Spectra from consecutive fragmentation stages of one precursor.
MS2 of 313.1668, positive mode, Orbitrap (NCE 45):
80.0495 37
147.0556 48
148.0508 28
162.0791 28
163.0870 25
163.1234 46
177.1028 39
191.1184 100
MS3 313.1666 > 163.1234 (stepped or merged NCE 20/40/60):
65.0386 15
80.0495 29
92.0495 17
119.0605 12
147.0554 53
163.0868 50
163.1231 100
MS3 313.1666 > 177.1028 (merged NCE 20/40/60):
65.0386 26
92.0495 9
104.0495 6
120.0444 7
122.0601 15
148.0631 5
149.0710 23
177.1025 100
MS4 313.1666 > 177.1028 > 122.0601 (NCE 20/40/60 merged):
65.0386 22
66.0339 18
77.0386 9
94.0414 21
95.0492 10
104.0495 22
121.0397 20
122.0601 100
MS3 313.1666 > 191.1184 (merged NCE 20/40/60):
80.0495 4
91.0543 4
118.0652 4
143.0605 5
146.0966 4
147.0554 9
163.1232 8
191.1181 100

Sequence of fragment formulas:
C17H21N4O2+ -(C7H6N2O2)-> C10H15N2+
C17H21N4O2+ -(C7H8N2O)-> C10H13N2O+ -(C3H5N)-> C7H8NO+
C17H21N4O2+ -(C6H6N2O)-> C11H15N2O+
Adduct: [M+H]+
Formula: C17H20N4O2
Smiles: CCN(CC)c1ccc(C=NNC(=O)c2ccncc2)c(O)c1
Name: 5-(diethylammonio)-2-{(E)-[2-(pyridin-4-ylcarbonyl)hydrazinylidene]methyl}phenolate
